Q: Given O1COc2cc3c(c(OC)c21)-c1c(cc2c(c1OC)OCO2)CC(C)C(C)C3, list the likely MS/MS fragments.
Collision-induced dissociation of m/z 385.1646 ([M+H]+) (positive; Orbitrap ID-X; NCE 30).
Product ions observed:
s (30-100%): 285.0762 / 227.0705 / 257.0809 | m (5-30%): 255.0653 / 315.0869 / 385.1643 / 355.1547 / 218.0944 / 217.0857 / 325.1429 / 299.0917 / 165.0542 / 284.0694 / 137.0594 / 219.1015
